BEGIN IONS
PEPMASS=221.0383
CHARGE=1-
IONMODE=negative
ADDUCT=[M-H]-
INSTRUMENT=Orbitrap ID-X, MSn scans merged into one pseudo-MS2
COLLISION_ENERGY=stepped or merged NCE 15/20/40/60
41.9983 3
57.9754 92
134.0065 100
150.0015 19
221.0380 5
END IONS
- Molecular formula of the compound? C10H10N2O2S
- Structure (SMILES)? CN(CC(=O)O)c1nc2ccccc2s1
